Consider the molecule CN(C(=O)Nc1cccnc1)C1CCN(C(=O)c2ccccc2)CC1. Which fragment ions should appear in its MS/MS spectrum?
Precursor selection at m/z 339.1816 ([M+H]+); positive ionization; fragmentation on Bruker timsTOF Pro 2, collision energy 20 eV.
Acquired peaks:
over 30%: m/z 121.040 [C6H5N2O+] 219.150 [C13H19N2O+]
5 to 30%: m/z 105.034 [C7H5O+] 188.108 [C12H14NO+] 339.182 [C19H23N4O2+]
CCS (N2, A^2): 182.9
